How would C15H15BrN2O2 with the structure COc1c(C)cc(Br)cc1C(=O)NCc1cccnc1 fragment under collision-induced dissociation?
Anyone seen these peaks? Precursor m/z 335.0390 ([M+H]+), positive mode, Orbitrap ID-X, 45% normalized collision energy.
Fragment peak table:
# Product m/z, Relative intensity, Ion
226.9706, 100, C9H8BrO2+
107.0604, 52, C6H7N2+
108.0682, 22, C6H8N2+
92.0495, 8, C6H6N+
320.0159, 7, C14H13BrN2O2+
335.0393, 4, C15H16BrN2O2+
229.9578, 3, 
168.9650, 2, C7H6Br+
